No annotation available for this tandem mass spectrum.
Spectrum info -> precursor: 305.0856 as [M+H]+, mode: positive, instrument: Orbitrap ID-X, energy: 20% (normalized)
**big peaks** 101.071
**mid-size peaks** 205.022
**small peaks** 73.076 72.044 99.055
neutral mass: 304.0783
formula: C11H11F3N4O3
smiles: O=C1CN(C(=O)Nc2cc(C(F)(F)F)c[nH]c2=O)CCN1
